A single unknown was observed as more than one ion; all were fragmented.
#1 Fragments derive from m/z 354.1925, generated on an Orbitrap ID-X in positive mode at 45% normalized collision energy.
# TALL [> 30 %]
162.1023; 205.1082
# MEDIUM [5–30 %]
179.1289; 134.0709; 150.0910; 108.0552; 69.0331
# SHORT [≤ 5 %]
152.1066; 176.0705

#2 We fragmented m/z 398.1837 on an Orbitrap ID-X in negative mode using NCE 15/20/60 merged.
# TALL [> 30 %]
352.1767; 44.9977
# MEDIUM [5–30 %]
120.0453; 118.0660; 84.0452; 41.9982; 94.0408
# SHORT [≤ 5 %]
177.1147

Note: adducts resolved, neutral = 353.1852 from 354.1925 as [M+H]+; 353.1855 from 398.1837 as [M+HCOO]-.
FORMULA: C19H23N5O2
FRAGMENTS: from the [M+H]+ precursor, 205.1082 C10H13N4O+, 179.1289 C9H15N4+, 162.1023 C9H12N3+, 150.0910 C9H12NO+, 134.0709 C7H8N3+
SMILES: O=C(NC1CCCN(c2cccnn2)C1)C1CCOC1c1cccnc1
